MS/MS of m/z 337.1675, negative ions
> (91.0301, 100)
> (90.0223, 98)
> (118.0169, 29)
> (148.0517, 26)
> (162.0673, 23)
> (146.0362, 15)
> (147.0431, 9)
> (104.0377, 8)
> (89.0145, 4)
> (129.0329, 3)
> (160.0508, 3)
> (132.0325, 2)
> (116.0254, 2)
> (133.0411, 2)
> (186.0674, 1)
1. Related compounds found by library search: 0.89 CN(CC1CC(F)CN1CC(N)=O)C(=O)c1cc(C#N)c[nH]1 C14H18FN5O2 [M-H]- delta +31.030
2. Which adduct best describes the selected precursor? [M-H]-
3. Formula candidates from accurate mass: C19H22N4O2 (+1.5 ppm), C11H23F5N4O2 (+1.9 ppm), C16H26ClF3N2 (+3.3 ppm), C14H23ClN8 (+4.0 ppm), C16H26N4O2S (-8.5 ppm); 40 CHNOPSFCl formulas within 10 ppm
4. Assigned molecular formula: C19H22N4O2
5. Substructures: amide, alcohol, tertiary amine, nitrile, benzene ring, pyrrolidine
6. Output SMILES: CN(CC1(O)CCN(Cc2ccccc2)C1)C(=O)c1cc(C#N)c[nH]1
7. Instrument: Bruker timsTOF Pro 2
8. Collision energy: 60 eV
9. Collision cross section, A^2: 188.4
